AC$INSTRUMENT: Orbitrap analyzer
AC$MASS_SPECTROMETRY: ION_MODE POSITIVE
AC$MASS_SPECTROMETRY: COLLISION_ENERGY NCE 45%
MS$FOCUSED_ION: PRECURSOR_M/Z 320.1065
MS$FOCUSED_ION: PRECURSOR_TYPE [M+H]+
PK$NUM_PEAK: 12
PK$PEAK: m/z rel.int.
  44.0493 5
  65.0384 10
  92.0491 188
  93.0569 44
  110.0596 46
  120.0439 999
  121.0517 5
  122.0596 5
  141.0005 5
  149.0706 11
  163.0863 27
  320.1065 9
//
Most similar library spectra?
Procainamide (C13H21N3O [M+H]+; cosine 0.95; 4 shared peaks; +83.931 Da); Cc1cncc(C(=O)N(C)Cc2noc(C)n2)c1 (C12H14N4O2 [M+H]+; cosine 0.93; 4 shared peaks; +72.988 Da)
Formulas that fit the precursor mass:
C15H17N3O3S (+0.5 ppm), C13H19FNO5P (+2.3 ppm), C18H13F4N (+2.5 ppm), C12H18FN3O4S (-3.1 ppm); 31 CHNOPSFCl formulas within 5 ppm
Proposed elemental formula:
C15H17N3O3S
Formula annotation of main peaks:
120.0439 C7H6NO+; 93.0569 C6H7N+; 92.0491 C6H6N+
Please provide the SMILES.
Cc1ccc(C(=O)NCCNS(=O)(=O)c2ccccc2)cn1
